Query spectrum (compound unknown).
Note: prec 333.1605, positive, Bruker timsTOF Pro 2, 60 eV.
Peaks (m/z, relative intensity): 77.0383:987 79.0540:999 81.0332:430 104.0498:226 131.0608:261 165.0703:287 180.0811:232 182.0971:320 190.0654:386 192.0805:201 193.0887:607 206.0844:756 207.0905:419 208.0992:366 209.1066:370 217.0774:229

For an [M+H]+ ion, the uncharged species has mass 333.1605 - 1.0073 = 332.1532 Da.
52 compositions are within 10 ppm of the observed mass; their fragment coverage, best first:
C21H20N2O2 +2.2 ppm, 100%
C12H22FN6O2P +1.9 ppm, 97%
C14H17FN8O +6.9 ppm, 95%
C14H20N8S +0.2 ppm, 91%
C11H18F2N8O2 +3.4 ppm, 89%
Best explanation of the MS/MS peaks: C21H20N2O2 (+2.2 ppm, RDBE 13).
Interpreting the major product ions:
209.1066 C14H13N2+, loss of C7H8O2
208.0992 C14H12N2+, loss of C7H9O2
207.0905 C14H11N2+, loss of C7H10O2
206.0844 C14H10N2+, loss of C7H11O2
193.0887 C14H11N+, loss of C7H10NO2
190.0654 C14H8N+, loss of C7H13NO2
81.0332 C5H5O+, loss of C16H16N2O
79.0540 C6H7+, loss of C15H14N2O2
77.0383 C6H5+, loss of C15H16N2O2; phenyl
Interpreted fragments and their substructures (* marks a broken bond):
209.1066 *Nc1c(-c2ccccc2)[nH]c2ccccc12
208.0992 *Nc1c(-c2ccccc2)[nH]c2ccccc12
207.0905 *Nc1c(-c2ccccc2)[nH]c2ccccc12
206.0844 *Nc1c(-c2ccccc2)[nH]c2ccccc12
Solution: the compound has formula C21H20N2O2 and SMILES O=C(Nc1c(-c2ccccc2)[nH]c2ccccc12)C1CC2CCC1O2.
